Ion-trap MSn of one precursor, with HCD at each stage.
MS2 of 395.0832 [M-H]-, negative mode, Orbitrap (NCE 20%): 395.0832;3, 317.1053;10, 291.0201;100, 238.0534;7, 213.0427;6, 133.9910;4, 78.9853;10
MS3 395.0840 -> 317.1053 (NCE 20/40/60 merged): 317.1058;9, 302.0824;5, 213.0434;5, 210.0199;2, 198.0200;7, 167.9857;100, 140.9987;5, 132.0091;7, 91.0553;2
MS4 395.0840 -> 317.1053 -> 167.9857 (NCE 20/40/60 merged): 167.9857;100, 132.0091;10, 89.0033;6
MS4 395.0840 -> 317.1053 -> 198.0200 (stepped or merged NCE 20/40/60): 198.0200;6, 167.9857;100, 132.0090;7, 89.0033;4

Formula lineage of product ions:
C18H20ClN2O4S- -(CH2O2S)-> C17H18ClN2O2- -(C10H15N)-> C7H3ClNO2-
Based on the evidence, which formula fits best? C18H21ClN2O4S
Proposed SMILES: COc1ccc(NC(=O)CN(CCc2ccccc2)S(C)(=O)=O)cc1Cl
Q: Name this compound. N-(3-chloro-4-methoxyphenyl)-2-[(methylsulfonyl)(2-phenylethyl)amino]acetamide
